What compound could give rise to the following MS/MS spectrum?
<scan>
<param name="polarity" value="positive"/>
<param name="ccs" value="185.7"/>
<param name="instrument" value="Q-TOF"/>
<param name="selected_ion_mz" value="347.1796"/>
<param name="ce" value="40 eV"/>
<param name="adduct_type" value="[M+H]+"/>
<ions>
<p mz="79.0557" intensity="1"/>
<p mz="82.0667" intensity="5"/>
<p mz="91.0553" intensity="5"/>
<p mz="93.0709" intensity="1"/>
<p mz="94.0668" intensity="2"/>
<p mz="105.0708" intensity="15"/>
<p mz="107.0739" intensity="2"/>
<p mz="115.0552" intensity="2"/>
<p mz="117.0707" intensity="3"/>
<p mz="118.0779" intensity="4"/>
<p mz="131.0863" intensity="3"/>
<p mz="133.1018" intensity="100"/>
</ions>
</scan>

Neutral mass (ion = [M+H]+): 347.1796 - 1.0073 = 346.1723 Da.
10 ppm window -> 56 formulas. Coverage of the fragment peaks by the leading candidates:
C14H21F3N6O -1.6 ppm, 100%
C17H20F2N6 +1.7 ppm, 100%
C19H26N2O2S +2.4 ppm, 100%
C11H22F4N6O2 -4.9 ppm, 100%
C16H24F2N2O4 +5.5 ppm, 100%
C17H20F2N6 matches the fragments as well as C19H26N2O2S; still, the formula is C19H26N2O2S (+2.4 ppm, RDBE 8).
Which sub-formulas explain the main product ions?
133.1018 C10H13+, loss of C9H14N2O2S
118.0779 C9H10+, loss of C10H17N2O2S
105.0708 C8H9+, loss of C11H18N2O2S
91.0553 C7H7+, loss of C12H20N2O2S
82.0667 C5H8N+, loss of C14H19NO2S
Annotated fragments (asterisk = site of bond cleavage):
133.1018 *c1c(C)c(C)cc(C)c1C
82.0667 *C1CCN(*)CC1
The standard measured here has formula C19H26N2O2S and structure Cc1cc(C)c(C)c(S(=O)(=O)N2CCC(n3cccc3)CC2)c1C.
